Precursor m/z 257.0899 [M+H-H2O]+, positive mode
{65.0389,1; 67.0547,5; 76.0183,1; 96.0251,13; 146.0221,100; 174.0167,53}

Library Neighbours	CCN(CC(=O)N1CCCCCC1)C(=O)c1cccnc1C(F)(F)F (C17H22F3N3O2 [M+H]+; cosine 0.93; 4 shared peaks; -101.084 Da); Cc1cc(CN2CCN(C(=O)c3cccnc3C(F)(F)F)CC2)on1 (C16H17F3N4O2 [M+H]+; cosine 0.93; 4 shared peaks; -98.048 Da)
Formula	C12H13F3N2O2
Smiles	O=C(NCC(O)C1CC1)c1cccnc1C(F)(F)F
Name	N-(2-cyclopropyl-2-hydroxyethyl)-2-(trifluoromethyl)pyridine-3-carboxamide
Instrument	Bruker timsTOF Pro 2
Collision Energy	40 eV
Ccs	146.7
